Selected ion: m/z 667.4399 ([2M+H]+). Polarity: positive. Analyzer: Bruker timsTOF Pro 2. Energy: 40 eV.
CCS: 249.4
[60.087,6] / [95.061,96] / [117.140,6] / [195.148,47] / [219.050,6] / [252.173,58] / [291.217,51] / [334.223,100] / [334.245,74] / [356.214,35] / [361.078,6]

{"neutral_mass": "333.2165", "formula": "C17H27N5O2", "fragments": "334.223 C17H28N5O2+; 195.148 C11H19N2O+; 95.061 C5H7N2+", "smiles": "Cn1cc(CNC(=O)N2CCC(CC(=O)N3CCCC3)CC2)cn1"}
